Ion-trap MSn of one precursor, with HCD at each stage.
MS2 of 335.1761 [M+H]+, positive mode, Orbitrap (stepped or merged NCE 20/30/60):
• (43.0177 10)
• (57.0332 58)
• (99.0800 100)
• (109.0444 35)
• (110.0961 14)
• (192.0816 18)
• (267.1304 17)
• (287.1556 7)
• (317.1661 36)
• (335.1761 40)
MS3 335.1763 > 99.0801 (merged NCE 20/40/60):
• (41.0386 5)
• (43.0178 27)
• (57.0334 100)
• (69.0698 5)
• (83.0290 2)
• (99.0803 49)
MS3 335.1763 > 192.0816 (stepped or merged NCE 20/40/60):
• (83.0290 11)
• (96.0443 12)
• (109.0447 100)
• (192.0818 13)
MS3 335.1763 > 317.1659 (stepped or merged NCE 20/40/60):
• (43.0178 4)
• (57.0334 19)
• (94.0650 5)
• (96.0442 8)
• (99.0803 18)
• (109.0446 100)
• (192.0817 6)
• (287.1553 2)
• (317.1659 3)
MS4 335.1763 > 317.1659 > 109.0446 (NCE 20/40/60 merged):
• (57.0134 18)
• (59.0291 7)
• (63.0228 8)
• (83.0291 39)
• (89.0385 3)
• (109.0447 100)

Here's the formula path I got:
C18H24FN2O3+ -(C12H13FN2O2)-> C6H11O+
C18H24FN2O3+ -(C7H13NO2)-> C11H11FNO+
C18H24FN2O3+ -(H2O)-> C18H22FN2O2+ -(C11H16N2O2)-> C7H6F+
FORMULA	C18H23FN2O3
SMILES	CC1(C(=O)NC2CCN(Cc3ccc(F)cc3)C2=O)CCCOC1
